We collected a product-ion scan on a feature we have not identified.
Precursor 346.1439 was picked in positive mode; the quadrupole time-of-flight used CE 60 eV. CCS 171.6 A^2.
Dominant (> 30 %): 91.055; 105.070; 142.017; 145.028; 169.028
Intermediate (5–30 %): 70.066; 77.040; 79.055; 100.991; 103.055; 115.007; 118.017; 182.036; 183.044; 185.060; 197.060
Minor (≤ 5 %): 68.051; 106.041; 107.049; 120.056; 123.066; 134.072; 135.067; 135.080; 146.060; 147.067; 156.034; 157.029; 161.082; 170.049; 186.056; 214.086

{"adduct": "[M+H]+", "formula": "C17H20ClN5O", "smiles": "Nc1ncnc(NC2CCN(C(=O)CCc3ccccc3)C2)c1Cl"}
